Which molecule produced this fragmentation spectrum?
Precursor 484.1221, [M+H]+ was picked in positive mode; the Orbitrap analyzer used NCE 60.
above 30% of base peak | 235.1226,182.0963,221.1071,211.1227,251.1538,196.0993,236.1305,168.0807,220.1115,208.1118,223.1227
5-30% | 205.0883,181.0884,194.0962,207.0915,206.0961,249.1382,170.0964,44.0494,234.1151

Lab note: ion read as [M+H]+, so M = 484.1221 - 1.0073 = 483.1148 Da.
The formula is C24H26BrN3O3 (-1.9 ppm, RDBE 13).
Proposed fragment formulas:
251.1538 C17H19N2+, loss of C7H8BrNO3
235.1226 C16H15N2+, loss of C8H12BrNO3
221.1071 C15H13N2+, loss of C9H14BrNO3
211.1227 C14H15N2+, loss of C10H12BrNO3
182.0963 C13H12N+, loss of C11H15BrN2O3
Substructure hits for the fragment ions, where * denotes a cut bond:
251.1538 *CC1CN(C)C2Cc3cn(C)c4cccc(c34)C2(*)C1
235.1226 *C1CN(C)C2Cc3cn(C)c4cccc(c34)C2(*)C1
The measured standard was nicergoline (C24H26BrN3O3), SMILES COC12CC(COC(=O)c3cncc(Br)c3)CN(C)C1Cc1cn(C)c3cccc2c13.
